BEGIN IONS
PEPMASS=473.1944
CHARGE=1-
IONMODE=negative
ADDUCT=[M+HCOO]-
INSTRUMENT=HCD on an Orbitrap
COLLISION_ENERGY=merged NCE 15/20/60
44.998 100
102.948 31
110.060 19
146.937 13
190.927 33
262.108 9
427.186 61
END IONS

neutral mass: 428.1961
formula: C24H24N6O2
rdbe: 16
smiles: Cc1ccc(CNC(=O)CCc2nnc3c4cc(-c5ccc(C)c(C)c5)nn4ccn23)o1
